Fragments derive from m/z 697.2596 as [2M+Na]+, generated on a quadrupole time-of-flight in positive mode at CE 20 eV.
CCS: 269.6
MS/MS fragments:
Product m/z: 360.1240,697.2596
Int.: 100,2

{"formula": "C17H23NO4S", "fragments": "360.1240 C17H23NNaO4S+"}
